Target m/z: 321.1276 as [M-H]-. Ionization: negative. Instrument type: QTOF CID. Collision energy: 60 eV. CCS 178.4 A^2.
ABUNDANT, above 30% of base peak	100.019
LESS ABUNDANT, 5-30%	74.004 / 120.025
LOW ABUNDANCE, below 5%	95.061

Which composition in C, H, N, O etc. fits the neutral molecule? C17H15FN6. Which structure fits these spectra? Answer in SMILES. Cc1cc(C)n(-c2cncc(NCc3ccc(C#N)cc3F)n2)n1. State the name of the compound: 4-({[6-(3,5-dimethyl-1H-pyrazol-1-yl)pyrazin-2-yl]amino}methyl)-3-fluorobenzonitrile.
